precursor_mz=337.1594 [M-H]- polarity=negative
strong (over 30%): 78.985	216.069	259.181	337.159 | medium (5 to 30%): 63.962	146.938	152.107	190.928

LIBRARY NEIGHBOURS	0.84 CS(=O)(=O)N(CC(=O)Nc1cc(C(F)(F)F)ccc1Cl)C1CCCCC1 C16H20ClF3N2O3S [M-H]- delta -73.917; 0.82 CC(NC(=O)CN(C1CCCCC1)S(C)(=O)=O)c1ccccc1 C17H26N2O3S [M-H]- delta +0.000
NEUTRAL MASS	338.1664
FORMULA	C17H26N2O3S
PRECURSOR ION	C17H25N2O3S-
SMILES	C(=O)(CN(C1CCCCC1)S(C)(=O)=O)Nc1cc(C)ccc1C
INSTRUMENT	Orbitrap ID-X
COLLISION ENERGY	20% (normalized)
